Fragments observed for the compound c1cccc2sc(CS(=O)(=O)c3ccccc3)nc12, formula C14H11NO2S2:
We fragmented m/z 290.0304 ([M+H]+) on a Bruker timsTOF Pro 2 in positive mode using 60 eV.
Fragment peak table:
```text
1) 81.9873 : 9
2) 104.0499 : 17
3) 108.0033 : 55
4) 117.0577 : 17
5) 121.0114 : 14
6) 148.0222 : 57
7) 149.0300 : 100
```
Collision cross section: 160.3
